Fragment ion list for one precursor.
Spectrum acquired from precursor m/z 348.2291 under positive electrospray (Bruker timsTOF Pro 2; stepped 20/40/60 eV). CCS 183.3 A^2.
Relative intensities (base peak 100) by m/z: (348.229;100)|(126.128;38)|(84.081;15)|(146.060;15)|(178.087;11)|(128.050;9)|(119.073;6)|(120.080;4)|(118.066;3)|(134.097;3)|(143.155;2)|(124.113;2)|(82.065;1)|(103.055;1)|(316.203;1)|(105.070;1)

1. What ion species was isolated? [M+H]+
2. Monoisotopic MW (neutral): 347.2209
3. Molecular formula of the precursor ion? C19H30N3O3+
4. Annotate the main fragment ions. 146.060 C9H8NO+; 126.128 C8H16N+; 84.081 C5H10N+
5. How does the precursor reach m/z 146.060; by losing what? C10H22N2O2
6. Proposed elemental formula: C19H29N3O3
7. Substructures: amide; methoxy; tertiary amine; carbamate; benzene ring; piperidine
8. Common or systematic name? methyl N-(2-phenyl-1-{[1-(propan-2-yl)piperidin-4-yl]carbamoyl}ethyl)carbamate
9. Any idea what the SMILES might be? COC(=O)NC(Cc1ccccc1)C(=O)NC1CCN(C(C)C)CC1
